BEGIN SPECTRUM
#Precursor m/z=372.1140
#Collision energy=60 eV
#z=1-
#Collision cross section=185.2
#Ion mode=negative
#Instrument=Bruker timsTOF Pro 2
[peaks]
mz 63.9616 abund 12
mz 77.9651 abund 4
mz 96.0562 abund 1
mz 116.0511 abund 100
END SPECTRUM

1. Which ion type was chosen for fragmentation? [M-H]-
2. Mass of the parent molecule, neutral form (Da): 373.1209
3. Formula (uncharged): C17H19N5O3S
4. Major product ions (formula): 116.0511 C8H6N-; 77.9651 NO2S-; 63.9616 O2S-
5. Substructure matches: lactam; nitrile; sulfonamide; benzene ring; pyrazole
6. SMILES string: Cn1nccc1N1CCCC(NS(=O)(=O)Cc2cccc(C#N)c2)C1=O
